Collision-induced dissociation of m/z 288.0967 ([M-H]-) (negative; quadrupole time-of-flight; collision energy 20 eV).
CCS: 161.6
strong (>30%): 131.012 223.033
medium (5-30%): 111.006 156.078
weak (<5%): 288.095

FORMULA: C12H14F3N3O2
SMILES: CN(C)C(=O)NCCNC(=O)c1cc(F)c(F)cc1F
